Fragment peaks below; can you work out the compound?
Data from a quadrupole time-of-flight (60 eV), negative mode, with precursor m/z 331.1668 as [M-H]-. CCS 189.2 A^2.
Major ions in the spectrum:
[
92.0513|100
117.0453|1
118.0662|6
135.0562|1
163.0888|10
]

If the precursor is [M-H]-, then M = 331.1668 + 1.0073 = 332.1741 Da.
Formula: C18H24N2O4, +1.4 ppm, RDBE 8 (one of 34 candidates at 10 ppm).
Key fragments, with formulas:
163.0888 C9H11N2O-, loss of C9H12O3
118.0662 C8H8N-, loss of C10H15NO4
92.0513 C6H6N-, loss of C12H17NO4
Observed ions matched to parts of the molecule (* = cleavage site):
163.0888 *Nc1ccc(C(=O)NCC)cc1
92.0513 *Nc1ccc(*)cc1
Final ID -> CCNC(=O)c1ccc(NC(=O)CC2(C(=O)O)CCCCC2)cc1 | C18H24N2O4
